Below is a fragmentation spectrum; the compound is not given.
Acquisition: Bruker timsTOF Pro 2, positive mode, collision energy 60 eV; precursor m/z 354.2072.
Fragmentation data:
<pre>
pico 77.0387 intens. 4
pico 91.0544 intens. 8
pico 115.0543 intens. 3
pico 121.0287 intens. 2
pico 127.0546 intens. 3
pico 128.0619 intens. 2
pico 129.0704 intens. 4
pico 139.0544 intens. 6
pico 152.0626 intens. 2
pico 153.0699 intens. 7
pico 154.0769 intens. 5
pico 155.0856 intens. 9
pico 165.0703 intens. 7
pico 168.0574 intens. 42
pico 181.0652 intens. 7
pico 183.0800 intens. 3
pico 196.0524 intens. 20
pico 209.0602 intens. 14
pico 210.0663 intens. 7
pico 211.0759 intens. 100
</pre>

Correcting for [M+H]+, the parent compound comes out at 354.2072 - 1.0073 = 353.1999 Da.
Only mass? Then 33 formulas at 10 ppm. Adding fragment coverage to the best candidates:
C15H27N7OS +0.4 ppm, 68%
C22H27NO3 +2.3 ppm, 95%
C17H28ClN5O +4.8 ppm, 78%
Since C22H27NO3 explains more fragment intensity than any rival, it was chosen (+2.3 ppm, RDBE 10).
Product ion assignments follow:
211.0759 C14H11O2+, loss of C8H17NO
209.0602 C14H9O2+, loss of C8H19NO
196.0524 C13H8O2+, loss of C9H20NO
168.0574 C12H8O+, loss of C10H20NO2
155.0856 C12H11+, loss of C10H17NO3
The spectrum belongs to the C22H27NO3 compound CCCC1(CO)CCN(C(=O)c2ccccc2Oc2cccc(C)c2)C1.
